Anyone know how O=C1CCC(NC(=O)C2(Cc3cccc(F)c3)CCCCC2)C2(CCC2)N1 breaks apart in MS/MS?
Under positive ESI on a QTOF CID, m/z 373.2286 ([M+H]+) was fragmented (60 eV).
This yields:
149.076(27) [C10H10F+]  138.092(28) [C8H12NO+]  135.061(82) [C9H8F+]  123.061(123) [C8H8F+]  109.045(999) [C7H6F+]  103.054(63) [C8H7+]  96.081(23) [C6H10N+]  95.086(46) [C7H11+]  83.029(55)  82.065(22) [C5H8N+]  81.070(33) [C6H9+]
Collision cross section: 184.9
